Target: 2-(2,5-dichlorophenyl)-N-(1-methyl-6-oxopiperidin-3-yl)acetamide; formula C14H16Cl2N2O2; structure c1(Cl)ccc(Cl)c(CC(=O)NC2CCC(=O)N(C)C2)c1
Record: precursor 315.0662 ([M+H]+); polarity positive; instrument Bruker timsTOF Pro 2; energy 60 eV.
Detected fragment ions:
tall (>30%): 158.9772 [C7H5Cl2+]. medium (5-30%): 70.0656 [C4H8N+]	84.0806 [C5H10N+]	89.0388 [C7H5+]	98.0607 [C5H8NO+]	99.0008	112.0769 [C6H10NO+]	122.9998 [C7H4Cl+]	124.0072 [C7H5Cl+].
